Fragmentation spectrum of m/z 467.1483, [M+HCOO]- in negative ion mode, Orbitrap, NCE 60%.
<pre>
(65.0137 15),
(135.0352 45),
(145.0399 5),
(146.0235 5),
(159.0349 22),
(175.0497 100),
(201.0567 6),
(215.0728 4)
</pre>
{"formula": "C21H19FN6O3", "fragments": "175.0497 C7H5N5O-", "rdbe": "15", "smiles": "OCCNc1nc(NCc2ccc3c(c2)OCO3)nc2c1cnn2-c1ccc(F)cc1"}
